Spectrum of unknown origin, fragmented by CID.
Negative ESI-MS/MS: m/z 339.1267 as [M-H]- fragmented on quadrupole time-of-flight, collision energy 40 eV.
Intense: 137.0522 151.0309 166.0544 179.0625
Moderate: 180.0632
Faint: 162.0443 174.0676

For [M-H]- the neutral molecule weighs 339.1267 + 1.0073 = 340.1340.
At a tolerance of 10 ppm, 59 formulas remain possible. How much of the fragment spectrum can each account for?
C11H17FN10S -0.8 ppm, 100%
C9H19F2N8O2P +0.9 ppm, 100%
C18H17FN4O2 +1.2 ppm, 100%
C15H18F2N4O3 -2.1 ppm, 100%
Fragment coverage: C18H17FN4O2 equals C11H17FN10S. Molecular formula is C18H17FN4O2 (+1.2 ppm, RDBE 12).
MS2 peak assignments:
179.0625 C9H8FN2O-, loss of C9H8N2O
166.0544 C8H7FN2O-, loss of C10H9N2O
151.0309 C7H4FN2O-, loss of C11H12N2O
137.0522 C7H6FN2-, loss of C11H10N2O2
The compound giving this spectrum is N-[4-fluoro-3-({[5-(2-methylphenyl)-1,3,4-oxadiazol-2-yl]methyl}amino)phenyl]acetamide, C18H17FN4O2, SMILES CC(=O)Nc1ccc(F)c(NCc2nnc(-c3ccccc3C)o2)c1.
